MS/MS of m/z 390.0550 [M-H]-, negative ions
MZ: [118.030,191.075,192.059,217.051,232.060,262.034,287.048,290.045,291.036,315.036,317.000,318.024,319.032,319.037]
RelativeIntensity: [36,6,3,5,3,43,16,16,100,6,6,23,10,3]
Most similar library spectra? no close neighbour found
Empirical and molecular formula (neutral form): C20H13N3O4S
What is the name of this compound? 1-(4-methoxyphenyl)-2-(1,3,4-thiadiazol-2-yl)-1H,2H,3H,9H-chromeno[2,3-c]pyrrole-3,9-dione
Write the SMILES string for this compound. COc1ccc(C2c3c(oc4ccccc4c3=O)C(=O)N2c2nncs2)cc1
Instrument: Bruker timsTOF Pro 2
CE: 60 eV
CCS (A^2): 191.9
